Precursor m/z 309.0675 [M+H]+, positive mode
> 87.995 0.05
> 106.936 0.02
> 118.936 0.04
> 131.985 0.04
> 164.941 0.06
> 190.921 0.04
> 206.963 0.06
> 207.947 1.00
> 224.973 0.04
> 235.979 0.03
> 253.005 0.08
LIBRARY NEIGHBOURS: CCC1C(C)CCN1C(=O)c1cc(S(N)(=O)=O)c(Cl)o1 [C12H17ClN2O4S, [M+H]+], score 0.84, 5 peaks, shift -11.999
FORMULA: C11H17ClN2O4S
FRAGMENTS: 253.005 C7H10ClN2O4S+, 224.973 C5H6ClN2O4S+, 207.947 C5H3ClNO4S+, 206.963 C5H4ClN2O3S+, 190.921 C5ClO4S+, 164.941 C4H2ClO3S+, 118.936 C3ClOS+
SMILES: CCCCN(CC)C(=O)c1cc(S(N)(=O)=O)c(Cl)o1
NAME: N-butyl-5-chloro-N-ethyl-4-sulfamoylfuran-2-carboxamide
INSTRUMENT: Bruker timsTOF Pro 2
COLLISION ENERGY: 40 eV
CCS: 170.6
